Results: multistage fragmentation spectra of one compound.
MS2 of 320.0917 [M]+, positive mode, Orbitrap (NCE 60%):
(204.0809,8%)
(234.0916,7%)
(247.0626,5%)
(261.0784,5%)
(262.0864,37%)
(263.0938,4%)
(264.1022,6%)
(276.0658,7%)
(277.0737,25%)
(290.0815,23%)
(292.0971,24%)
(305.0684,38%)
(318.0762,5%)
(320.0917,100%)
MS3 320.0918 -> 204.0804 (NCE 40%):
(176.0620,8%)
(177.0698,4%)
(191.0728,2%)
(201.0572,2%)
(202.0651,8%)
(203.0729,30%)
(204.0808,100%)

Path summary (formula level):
C19H14NO4+ -(C4H4O4)-> C15H10N+
{"formula": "C19H14NO4+", "np_class": "Alkaloids / Tyrosine alkaloids / Protoberberine alkaloids", "smiles": "c1c2c(cc3c1OCO3)-c1cc3cc4c(cc3c[n+]1CC2)OCO4", "name": "Pseudocoptisine", "reported_from": "Thalictrum przewalskii"}
